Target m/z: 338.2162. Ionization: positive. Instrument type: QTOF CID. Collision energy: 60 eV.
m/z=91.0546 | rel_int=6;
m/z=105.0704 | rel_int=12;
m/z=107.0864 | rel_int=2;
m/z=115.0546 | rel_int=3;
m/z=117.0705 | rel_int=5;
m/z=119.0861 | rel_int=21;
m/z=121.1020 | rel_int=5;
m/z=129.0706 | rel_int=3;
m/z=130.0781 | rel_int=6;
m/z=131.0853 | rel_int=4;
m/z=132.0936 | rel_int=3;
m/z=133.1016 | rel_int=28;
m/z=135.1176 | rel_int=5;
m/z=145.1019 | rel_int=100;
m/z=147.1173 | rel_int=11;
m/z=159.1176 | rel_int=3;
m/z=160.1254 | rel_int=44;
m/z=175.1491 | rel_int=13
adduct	[M+H]+
neutral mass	337.2076
candidate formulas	C15H31NO7 (-3.3 ppm), C19H31NO2S (+4.1 ppm), C10H28N9O2P (-4.3 ppm), C14H32ClN5S (+6.6 ppm), C12H28FN7OS (+8.6 ppm); 16 CHNOPSFCl formulas within 10 ppm
formula	C19H31NO2S
fragments	175.1491 C13H19+, 160.1254 C12H16+, 147.1173 C11H15+, 145.1019 C11H13+, 130.0781 C10H10+, 119.0861 C9H11+, 105.0704 C8H9+, 91.0546 C7H7+
rdbe	5
smiles	Cc1cc(C(C)(C)C)cc(C)c1CN1CCS(=O)(=O)CCC1C
